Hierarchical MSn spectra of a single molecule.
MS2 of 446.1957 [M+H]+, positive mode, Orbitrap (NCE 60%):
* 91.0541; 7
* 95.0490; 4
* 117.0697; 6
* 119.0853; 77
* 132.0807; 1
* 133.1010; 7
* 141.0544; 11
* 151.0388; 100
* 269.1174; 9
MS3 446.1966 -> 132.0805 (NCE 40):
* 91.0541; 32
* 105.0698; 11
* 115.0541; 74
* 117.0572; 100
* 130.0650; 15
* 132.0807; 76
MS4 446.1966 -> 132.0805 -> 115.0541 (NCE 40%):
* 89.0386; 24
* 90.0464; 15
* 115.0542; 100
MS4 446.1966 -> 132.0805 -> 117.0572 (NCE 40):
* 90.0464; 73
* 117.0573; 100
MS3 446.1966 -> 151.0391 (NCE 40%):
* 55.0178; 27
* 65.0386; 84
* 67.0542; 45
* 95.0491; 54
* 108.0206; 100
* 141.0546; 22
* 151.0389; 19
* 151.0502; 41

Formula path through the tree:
C27H28NO5+ -(C18H18O5)-> C9H10N+ -(H3N)-> C9H7+
C27H28NO5+ -(C18H18O5)-> C9H10N+ -(CH3)-> C8H7N+
C27H28NO5+ -(C19H21NO2)-> C8H7O3+
What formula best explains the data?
C27H27NO5
Structure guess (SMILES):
COc1ccc(C(=O)NC2(C(=O)O)Cc3ccccc3C2)cc1OCCc1cccc(C)c1
